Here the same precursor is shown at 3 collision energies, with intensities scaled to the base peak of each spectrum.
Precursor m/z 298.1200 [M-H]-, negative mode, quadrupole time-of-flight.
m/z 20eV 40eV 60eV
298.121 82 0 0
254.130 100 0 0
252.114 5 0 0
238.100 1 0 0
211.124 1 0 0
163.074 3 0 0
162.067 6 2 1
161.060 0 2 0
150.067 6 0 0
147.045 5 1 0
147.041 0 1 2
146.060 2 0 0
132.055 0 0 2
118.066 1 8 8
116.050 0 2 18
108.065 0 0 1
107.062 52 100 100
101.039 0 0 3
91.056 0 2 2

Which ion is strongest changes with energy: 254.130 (C15H16N3O-) at the low end, 107.062 (C6H7N2-) at the high end.
{"fragments": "254.130 C15H16N3O-, 116.050 C8H6N-, 107.062 C6H7N2-", "formula": "C16H17N3O3", "smiles": "C(Cc1ccccc1)(NC(=O)c1cnc(C)nc1C)C(=O)O"}
